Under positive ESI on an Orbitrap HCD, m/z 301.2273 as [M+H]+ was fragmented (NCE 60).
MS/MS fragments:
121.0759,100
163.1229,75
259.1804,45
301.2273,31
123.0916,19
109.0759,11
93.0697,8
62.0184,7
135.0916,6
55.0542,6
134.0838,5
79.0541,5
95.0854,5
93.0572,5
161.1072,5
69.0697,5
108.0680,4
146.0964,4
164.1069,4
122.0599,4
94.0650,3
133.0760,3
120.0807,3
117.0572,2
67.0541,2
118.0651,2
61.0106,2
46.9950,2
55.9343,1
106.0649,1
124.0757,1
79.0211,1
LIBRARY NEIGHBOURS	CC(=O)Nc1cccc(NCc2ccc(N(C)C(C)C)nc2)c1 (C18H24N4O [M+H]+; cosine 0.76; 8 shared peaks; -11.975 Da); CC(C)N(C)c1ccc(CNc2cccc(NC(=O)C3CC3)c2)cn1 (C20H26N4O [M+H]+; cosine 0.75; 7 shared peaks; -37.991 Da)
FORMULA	C19H28N2O
PRECURSOR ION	C19H29N2O+
FRAGMENTS	259.1804 C16H23N2O+; 163.1229 C10H15N2+; 121.0759 C7H9N2+
SMILES	C1(CCC(=O)Nc2cccc(N3CCCC3)c2)CCCCC1
